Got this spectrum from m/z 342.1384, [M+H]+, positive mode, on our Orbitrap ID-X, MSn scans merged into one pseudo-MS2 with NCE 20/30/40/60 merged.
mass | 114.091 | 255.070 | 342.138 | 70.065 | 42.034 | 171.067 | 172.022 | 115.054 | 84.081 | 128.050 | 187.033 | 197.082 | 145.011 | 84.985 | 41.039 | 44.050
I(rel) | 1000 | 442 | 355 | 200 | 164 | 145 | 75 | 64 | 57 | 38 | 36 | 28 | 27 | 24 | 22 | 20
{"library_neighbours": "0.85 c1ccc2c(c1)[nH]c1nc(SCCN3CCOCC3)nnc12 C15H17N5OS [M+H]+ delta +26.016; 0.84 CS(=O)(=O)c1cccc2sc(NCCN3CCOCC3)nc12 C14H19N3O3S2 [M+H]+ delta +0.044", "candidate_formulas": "C17H19N5OS (+0.3 ppm), C8H19F4N5O5 (-3.2 ppm), C15H24N3O2PS (-4.6 ppm); 27 CHNOPSFCl formulas within 5 ppm", "formula": "C17H19N5OS", "fragments": "255.070 C13H11N4S+, 114.091 C6H12NO+, 70.065 C4H8N+", "groups": "tertiary amine; thioether; benzene ring; morpholine; pyrimidine", "smiles": "c1ccc(-c2cc(SCCN3CCOCC3)n3ncnc3n2)cc1"}
